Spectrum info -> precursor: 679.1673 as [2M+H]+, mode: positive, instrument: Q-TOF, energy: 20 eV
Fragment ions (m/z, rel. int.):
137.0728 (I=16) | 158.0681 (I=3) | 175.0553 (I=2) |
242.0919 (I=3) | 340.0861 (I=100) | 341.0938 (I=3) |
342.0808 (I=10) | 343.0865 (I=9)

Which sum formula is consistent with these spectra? C15H15ClFN3O3. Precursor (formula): C30H31Cl2F2N6O6+. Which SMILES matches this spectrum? CCCn1cc(C(=O)NC(C(=O)O)c2ccc(Cl)c(F)c2)cn1.
